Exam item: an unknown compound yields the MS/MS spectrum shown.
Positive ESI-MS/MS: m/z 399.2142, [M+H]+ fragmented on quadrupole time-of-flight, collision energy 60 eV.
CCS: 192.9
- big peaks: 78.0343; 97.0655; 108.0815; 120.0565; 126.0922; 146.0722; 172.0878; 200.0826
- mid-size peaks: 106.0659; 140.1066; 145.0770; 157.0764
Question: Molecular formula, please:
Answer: C20H26N6O3
Question: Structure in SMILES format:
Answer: COC1(c2nc(-c3ccccn3)no2)CCN(C(C)c2nc(C(C)C)no2)CC1
